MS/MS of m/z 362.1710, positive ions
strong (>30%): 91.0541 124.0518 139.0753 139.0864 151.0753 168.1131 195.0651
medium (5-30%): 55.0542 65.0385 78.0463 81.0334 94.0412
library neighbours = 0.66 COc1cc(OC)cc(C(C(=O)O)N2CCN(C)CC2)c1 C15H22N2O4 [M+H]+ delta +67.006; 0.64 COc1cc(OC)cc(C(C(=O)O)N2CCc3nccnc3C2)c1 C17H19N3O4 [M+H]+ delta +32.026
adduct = [M+H]+
formula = C18H23N3O5
fragments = 195.0651 C10H11O4+, 139.0753 C8H11O2+, 91.0541 C7H7+
diagnostic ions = 91.0541 = benzyl/tropylium
smiles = COc1cc(OC)cc(C(C(=O)O)N2CCCC(c3nc(C)no3)C2)c1
instrument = Orbitrap ID-X, MSn scans merged into one pseudo-MS2
collision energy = NCE 20/30/40/60 merged
